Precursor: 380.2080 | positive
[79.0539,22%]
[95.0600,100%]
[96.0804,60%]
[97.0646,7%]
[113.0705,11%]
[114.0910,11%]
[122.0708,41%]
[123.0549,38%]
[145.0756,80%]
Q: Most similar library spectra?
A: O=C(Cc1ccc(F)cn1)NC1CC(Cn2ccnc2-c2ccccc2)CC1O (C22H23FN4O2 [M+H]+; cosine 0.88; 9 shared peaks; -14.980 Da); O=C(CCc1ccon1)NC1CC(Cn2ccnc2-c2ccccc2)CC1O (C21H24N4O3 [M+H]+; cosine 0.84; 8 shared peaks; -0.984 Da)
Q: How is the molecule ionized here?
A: [M+H]+
Q: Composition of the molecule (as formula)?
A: C21H25N5O2
Q: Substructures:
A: amide, alcohol, benzene ring, imidazole, pyrazole
Q: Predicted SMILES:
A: Cc1cc(CC(=O)NC2CC(Cn3ccnc3-c3ccccc3)CC2O)n[nH]1
Q: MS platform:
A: Orbitrap ID-X
Q: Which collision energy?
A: NCE 60%
